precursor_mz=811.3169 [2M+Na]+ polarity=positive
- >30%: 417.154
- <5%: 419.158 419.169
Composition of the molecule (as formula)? C21H22N4O4. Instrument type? Bruker timsTOF Pro 2. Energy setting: 40 eV. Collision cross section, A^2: 271.9.
